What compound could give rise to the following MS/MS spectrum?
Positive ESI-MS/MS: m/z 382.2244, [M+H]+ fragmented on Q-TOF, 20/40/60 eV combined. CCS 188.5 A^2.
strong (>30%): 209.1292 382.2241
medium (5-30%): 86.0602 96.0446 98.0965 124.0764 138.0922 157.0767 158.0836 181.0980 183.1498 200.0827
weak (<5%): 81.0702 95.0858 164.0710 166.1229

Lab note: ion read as [M+H]+, so M = 382.2244 - 1.0073 = 381.2171 Da.
My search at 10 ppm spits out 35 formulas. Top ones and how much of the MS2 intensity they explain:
C18H28FN5O3 -1.3 ppm, 100%
C12H29FN9O2P +1.4 ppm, 99%
C21H27N5O2 +1.7 ppm, 100%
Tied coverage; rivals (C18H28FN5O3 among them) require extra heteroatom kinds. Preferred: C21H27N5O2, +1.7 ppm, RDBE 11.
MS2 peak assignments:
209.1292 C11H17N2O2+, loss of C10H11N3
200.0827 C11H10N3O+, loss of C10H18N2O
183.1498 C10H19N2O+, loss of C11H9N3O
181.0980 C9H13N2O2+, loss of C12H15N3
158.0836 C10H10N2+, loss of C11H18N3O2
138.0922 C8H12NO+, loss of C13H16N4O
98.0965 C6H12N+, loss of C15H16N4O2
96.0446 C5H6NO+, loss of C16H22N4O
86.0602 C4H8NO+, loss of C17H20N4O
Explained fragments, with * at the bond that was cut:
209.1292 *C(=O)N1CCCC(N2CCCC2=O)CC1
200.0827 *C(=O)NCc1cccc(-n2ccnc2)c1
183.1498 *N1CCCC(N2CCCC2=O)CC1
158.0836 *Cc1cccc(-n2ccnc2)c1
The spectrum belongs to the C21H27N5O2 compound O=C(NCc1cccc(-n2ccnc2)c1)N1CCCC(N2CCCC2=O)CC1.
